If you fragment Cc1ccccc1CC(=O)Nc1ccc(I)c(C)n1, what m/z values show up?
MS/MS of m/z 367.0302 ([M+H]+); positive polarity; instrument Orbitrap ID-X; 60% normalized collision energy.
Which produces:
High, above 30% of base peak	105.069; 108.068; 234.973
Mid, 5-30%	97.039
Low, below 5%	79.054; 81.057; 107.060; 115.054
